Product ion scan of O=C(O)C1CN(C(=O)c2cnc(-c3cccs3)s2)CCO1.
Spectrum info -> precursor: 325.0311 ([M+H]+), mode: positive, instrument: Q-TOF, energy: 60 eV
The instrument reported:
strong (>30%): 126.9679 165.9784 [C7H4NS2+] 167.9949 [C7H6NS2+]
medium (5-30%): 86.0605 [C4H8NO+] 110.0062 122.0065 124.0227 136.0221 138.9668 139.9755 181.0013 192.9894 [C8H5N2S2+] 194.0099 222.9998 [C9H7N2OS2+]
weak (<5%): 123.0155 193.9742 [C8H4NOS2+]
Ion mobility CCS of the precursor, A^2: 169.4
